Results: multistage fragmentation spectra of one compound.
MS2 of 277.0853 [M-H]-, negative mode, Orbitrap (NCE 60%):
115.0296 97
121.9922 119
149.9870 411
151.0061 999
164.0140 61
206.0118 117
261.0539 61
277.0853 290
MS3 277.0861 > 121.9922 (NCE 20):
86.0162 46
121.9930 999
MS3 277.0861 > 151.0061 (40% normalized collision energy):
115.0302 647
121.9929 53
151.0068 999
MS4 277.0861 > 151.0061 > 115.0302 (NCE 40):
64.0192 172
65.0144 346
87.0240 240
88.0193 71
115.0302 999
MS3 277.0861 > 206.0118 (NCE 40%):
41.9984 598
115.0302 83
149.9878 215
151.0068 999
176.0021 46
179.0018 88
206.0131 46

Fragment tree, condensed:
C13H14ClN4O- -(C6H10N2O)-> C7H4ClN2- -(ClH)-> C7H3N2-
C13H14ClN4O- -(C4H9N)-> C9H5ClN3O-
Q: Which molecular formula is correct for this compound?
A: C13H15ClN4O
Q: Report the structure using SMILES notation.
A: CN1CCN(C(=O)c2n[nH]c3ccc(Cl)cc23)CC1
